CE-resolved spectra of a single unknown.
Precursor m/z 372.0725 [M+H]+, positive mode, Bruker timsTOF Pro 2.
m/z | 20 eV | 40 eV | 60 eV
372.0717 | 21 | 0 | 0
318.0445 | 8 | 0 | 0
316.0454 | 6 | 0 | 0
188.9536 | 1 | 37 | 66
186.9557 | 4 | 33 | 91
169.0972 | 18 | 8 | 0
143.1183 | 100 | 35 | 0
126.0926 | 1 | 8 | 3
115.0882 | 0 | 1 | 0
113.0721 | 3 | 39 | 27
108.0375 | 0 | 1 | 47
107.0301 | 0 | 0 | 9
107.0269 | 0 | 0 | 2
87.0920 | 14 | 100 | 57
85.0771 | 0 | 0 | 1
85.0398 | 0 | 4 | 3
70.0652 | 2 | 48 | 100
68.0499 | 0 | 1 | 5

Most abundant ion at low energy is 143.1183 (C7H15N2O+); at high energy it is 70.0652 (C4H8N+).
{"fragments": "186.9557 C7H5BrF+; 169.0972 C8H13N2O2+; 143.1183 C7H15N2O+; 113.0721 C5H9N2O+; 108.0375 C7H5F+; 87.0920 C4H11N2+; 70.0652 C4H8N+", "formula": "C15H19BrFN3O2", "smiles": "CCC(=O)N1CCC(NC(=O)NCc2ccc(Br)c(F)c2)C1"}
